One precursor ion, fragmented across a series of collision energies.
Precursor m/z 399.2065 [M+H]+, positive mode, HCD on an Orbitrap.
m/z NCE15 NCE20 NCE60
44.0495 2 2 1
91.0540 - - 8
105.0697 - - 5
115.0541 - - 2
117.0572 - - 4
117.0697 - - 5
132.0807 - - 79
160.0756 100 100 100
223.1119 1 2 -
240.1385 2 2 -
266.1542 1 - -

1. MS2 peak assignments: 160.0756 C10H10NO+; 132.0807 C9H10N+
2. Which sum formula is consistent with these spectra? C26H26N2O2
3. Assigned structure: c1cccc(CC(Cc2ccccc2)C(=O)NC(C)c2ccc3c(c2)CC(=O)N3)c1
